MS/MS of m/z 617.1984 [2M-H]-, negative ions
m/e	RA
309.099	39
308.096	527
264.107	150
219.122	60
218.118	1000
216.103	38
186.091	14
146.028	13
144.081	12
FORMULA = C15H19NO4S
NAME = 3-[3-(2-methoxyphenyl)propanamido]thiolane-3-carboxylic acid
SMILES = COc1ccccc1CCC(=O)NC1(C(=O)O)CCSC1
INSTRUMENT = Bruker timsTOF Pro 2
COLLISION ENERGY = 40 eV
CCS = 235.8
